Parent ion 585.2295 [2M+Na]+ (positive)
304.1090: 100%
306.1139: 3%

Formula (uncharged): C13H19N3O2S
MS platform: Bruker timsTOF Pro 2
Which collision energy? stepped 20/40/60 eV
Collision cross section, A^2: 244.3
